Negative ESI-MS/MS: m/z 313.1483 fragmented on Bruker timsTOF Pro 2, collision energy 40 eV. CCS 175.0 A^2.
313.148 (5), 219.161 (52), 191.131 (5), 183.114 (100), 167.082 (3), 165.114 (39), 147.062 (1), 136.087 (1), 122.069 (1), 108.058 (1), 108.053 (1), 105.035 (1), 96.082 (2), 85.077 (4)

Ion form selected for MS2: [M-H]-
Neutral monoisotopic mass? 314.1554
Candidate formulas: C14H20F2N4O2 (+0.5 ppm), C17H22N4S (-3.0 ppm), C17H27FS2 (+5.6 ppm), C14H29ClFO2P (-7.0 ppm), C15H29Cl2FO (-7.6 ppm); 34 CHNOPSFCl formulas within 10 ppm
What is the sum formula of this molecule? C14H20F2N4O2
Top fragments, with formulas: 219.161 C12H19N4-; 183.114 C9H15N2O2-; 165.114 C8H13N4-
Compound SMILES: O=C(O)C(C1CC1)N1CCN(Cc2nccn2C(F)F)CC1
What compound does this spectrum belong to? 2-cyclopropyl-2-(4-{[1-(difluoromethyl)-1H-imidazol-2-yl]methyl}piperazin-1-yl)acetic acid
